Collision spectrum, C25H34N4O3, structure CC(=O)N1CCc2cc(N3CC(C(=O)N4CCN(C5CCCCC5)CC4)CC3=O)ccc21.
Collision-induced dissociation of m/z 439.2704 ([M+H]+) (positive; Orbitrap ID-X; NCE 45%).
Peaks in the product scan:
strong (>30%): 189.102
medium (5-30%): 169.097 251.175
weak (<5%): 55.054 83.085 223.180
